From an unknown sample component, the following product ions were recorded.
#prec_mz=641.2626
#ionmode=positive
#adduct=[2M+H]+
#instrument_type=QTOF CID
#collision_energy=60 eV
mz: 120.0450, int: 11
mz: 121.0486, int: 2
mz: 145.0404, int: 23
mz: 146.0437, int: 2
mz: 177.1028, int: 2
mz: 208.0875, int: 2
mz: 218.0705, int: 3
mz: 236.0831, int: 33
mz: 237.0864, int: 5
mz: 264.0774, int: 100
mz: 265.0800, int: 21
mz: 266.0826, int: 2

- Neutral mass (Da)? 320.1273
- Formula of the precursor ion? C36H33N8O4+
- What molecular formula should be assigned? C18H16N4O2
- Structural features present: amide; benzene ring; pyrazole
- Can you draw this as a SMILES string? O=C(NC1CC1)c1cccc(NC(=O)c2n[nH]c3ccccc23)c1
